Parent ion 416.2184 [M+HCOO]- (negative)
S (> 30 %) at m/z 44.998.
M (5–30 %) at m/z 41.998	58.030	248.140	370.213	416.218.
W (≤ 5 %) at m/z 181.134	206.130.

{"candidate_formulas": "C13H33N5O5S (-0.1 ppm), C16H29F4N3O2 (+1.6 ppm), C21H29N3O3 (-1.9 ppm), C14H34FN5OS2 (+3.5 ppm), C18H30FN3O4 (-4.9 ppm); 22 CHNOPSFCl formulas within 5 ppm", "formula": "C21H29N3O3", "fragments": "370.213 C21H28N3O3-, 58.030 C2H4NO-, 41.998 CNO-", "diagnostic_ions": "41.998 = cyanate", "smiles": "CC(=O)NCC12CC(C(=O)NCCc3ccccc3)(C1)C1(CCNCC1)O2", "instrument": "Orbitrap ID-X, MSn scans merged into one pseudo-MS2", "collision_energy": "merged NCE 15/20/40/60"}
